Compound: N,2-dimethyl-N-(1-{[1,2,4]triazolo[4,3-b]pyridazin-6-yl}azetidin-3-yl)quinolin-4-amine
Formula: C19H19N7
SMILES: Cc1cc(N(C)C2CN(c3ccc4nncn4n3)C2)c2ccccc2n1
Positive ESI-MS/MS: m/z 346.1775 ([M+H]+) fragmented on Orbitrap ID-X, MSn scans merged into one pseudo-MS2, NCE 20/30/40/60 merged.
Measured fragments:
|m/e|Abund %|
|:---|:---|
|346.1773|100|
|197.1074|52|
|182.0842|8|
|163.0864|5|
|181.0764|3|
|211.1234|3|
|173.1073|2|
|183.0916|2|
